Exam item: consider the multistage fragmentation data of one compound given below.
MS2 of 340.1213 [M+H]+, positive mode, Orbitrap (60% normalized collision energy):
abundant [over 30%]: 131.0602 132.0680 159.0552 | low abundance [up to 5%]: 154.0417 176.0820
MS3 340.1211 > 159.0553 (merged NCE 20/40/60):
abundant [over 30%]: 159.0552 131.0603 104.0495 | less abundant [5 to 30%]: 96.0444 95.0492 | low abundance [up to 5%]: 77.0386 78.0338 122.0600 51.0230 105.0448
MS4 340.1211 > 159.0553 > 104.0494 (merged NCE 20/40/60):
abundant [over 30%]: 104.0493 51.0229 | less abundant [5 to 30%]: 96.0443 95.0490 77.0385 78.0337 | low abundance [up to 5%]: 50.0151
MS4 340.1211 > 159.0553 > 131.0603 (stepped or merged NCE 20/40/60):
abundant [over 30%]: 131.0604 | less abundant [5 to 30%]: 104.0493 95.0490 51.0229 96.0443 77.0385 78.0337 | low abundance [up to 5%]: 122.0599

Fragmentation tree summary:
C19H19ClN3O+ -(C10H12ClN)-> C9H7N2O+ -(C2HNO)-> C7H6N+
C19H19ClN3O+ -(C10H12ClN)-> C9H7N2O+ -(CO)-> C8H7N2+
FORMULA	C19H18ClN3O
SMILES	O=C(Cc1c[nH]c2ncccc12)NC1(c2ccc(Cl)cc2)CCC1
